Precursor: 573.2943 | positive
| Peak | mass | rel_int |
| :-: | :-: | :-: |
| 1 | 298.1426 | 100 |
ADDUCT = [2M+Na]+
FORMULA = C16H21NO3
PRECURSOR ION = C32H42N2NaO6+
INSTRUMENT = Bruker timsTOF Pro 2
COLLISION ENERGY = stepped 20/40/60 eV
CCS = 239.4
